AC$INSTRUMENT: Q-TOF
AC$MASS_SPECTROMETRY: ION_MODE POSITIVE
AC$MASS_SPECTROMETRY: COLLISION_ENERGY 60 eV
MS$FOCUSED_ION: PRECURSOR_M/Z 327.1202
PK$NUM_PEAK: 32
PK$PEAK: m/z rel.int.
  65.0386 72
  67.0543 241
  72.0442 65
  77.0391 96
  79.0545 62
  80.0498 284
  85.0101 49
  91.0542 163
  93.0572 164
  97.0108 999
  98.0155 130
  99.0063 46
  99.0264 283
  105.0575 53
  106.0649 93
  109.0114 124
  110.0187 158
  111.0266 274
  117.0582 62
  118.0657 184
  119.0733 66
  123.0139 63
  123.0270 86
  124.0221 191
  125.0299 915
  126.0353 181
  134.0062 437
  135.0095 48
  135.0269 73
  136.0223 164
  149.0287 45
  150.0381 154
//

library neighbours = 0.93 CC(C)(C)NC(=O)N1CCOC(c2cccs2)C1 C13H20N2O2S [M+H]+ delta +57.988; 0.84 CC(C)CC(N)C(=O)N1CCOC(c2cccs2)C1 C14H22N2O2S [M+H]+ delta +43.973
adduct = [M+H]+
candidate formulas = C13H16F2N6S (+1.2 ppm), C8H20ClN8O2P (-1.9 ppm), C15H22N2O2S2 (+2.0 ppm), C13H13F3N6O (+8.1 ppm), C13H21F3N2S2 (+9.5 ppm); 60 CHNOPSFCl formulas within 10 ppm
formula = C15H22N2O2S2
precursor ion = C15H23N2O2S2+
fragments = 134.0062 C7H4NS+; 125.0299 C6H7NS+; 99.0264 C5H7S+; 97.0108 C5H5S+; 80.0498 C5H6N+
smiles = CSC1CCC(NC(=O)N2CCOC(c3cccs3)C2)C1
